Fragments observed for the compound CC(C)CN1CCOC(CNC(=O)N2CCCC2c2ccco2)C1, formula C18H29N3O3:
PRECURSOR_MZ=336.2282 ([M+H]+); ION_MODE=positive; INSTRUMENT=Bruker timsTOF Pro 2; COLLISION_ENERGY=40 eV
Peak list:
199.145; 1.000 | 103.055; 0.668 | 121.065; 0.600 | 93.071; 0.444 | 143.082; 0.338 | 136.076; 0.327 | 91.055; 0.265 | 156.139; 0.247 | 77.039; 0.170 | 98.061; 0.168 | 154.123; 0.142 | 164.071; 0.128
